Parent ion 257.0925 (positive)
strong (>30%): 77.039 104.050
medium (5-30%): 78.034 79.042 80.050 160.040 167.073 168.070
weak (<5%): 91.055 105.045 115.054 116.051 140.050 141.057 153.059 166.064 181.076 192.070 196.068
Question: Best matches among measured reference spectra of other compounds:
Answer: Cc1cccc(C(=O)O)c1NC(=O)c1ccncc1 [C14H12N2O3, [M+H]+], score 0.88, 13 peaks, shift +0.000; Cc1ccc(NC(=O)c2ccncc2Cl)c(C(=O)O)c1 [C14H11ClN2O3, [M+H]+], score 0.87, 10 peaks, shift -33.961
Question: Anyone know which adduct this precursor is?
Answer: [M+H]+
Question: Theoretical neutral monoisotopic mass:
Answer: 256.0848
Question: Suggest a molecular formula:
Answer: C14H12N2O3
Question: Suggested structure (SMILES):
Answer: C(=O)(O)c1cc(C)ccc1NC(=O)c1cccnc1
Question: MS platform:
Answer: Bruker timsTOF Pro 2
Question: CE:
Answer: 60 eV
Question: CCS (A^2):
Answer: 162.0
